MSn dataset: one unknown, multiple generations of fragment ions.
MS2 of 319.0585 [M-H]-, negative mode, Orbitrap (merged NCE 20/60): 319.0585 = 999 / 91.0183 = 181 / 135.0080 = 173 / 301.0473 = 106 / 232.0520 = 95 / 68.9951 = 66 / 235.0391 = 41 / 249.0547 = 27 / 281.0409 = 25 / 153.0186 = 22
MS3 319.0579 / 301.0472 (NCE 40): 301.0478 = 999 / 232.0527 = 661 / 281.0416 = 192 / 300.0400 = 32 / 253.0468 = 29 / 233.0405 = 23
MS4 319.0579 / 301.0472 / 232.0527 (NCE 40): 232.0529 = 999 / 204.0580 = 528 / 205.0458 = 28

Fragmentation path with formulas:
C17H10F3O3-, minus H2O gives C17H8F3O2-, minus CF3 gives C16H8O2-
Which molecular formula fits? C17H11F3O3
Structure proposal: c1cc(O)cc2oc(C(F)(F)F)c(-c3ccccc3C)c(=O)c12
Best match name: 7-hydroxy-3-(2-methylphenyl)-2-(trifluoromethyl)-4H-chromen-4-one
